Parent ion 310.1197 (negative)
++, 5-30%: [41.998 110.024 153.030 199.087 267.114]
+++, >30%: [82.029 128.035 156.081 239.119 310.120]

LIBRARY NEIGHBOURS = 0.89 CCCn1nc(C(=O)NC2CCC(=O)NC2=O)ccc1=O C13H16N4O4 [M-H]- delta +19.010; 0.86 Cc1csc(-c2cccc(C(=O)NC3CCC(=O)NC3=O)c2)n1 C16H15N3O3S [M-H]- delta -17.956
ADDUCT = [M-H]-
NEUTRAL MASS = 311.1270
CANDIDATE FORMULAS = C17H17N3O3 (0.0 ppm), C9H18F5N3O3 (+0.5 ppm), C10H17N9OS (-2.3 ppm); 18 CHNOPSFCl formulas within 5 ppm
FORMULA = C17H17N3O3
SMILES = Cc1ccc2nc(C)cc(C(=O)NC3CCC(=O)NC3=O)c2c1
INSTRUMENT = Orbitrap ID-X
COLLISION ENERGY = NCE 30
